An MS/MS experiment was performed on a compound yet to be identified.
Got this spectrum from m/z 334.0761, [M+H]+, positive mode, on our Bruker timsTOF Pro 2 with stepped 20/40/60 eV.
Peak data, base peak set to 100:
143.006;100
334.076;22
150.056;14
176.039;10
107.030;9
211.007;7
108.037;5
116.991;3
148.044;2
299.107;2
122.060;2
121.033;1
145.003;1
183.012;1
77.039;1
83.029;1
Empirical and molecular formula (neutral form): C16H13ClFN3O2
Give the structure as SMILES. Fc1c(Cl)cccc1Cc1noc(-c2noc3c2CCCC3)n1
